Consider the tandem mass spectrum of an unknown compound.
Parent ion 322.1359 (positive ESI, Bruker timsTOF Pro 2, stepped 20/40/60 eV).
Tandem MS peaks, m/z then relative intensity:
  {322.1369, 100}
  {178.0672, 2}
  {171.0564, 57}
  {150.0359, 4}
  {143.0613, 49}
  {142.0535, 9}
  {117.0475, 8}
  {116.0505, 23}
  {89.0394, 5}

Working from [M+H]+: M = 322.1359 - 1.0073 = 321.1286 Da.
Of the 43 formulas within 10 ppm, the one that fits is C19H16FN3O (+2.8 ppm, RDBE 13).
Formulas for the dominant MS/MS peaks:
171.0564 C10H7N2O+, loss of C9H10FN
150.0359 C8H5FNO+, loss of C11H12N2
Rough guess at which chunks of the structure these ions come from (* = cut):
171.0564 *C(=O)c1cccc(-n2cccn2)c1
We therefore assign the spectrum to O=C(c1cccc(-n2cccn2)c1)N1CCCc2cc(F)ccc21, a compound of formula C19H16FN3O.
